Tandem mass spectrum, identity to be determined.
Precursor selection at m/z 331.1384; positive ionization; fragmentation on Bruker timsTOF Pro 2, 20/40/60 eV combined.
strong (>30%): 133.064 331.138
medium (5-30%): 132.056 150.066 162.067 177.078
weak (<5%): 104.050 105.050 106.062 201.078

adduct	[M+H]+
formula	C14H17F3N4O2
smiles	Cc1[nH]nc2ncc(C(=O)NC(C(C)C)C(O)C(F)(F)F)cc12
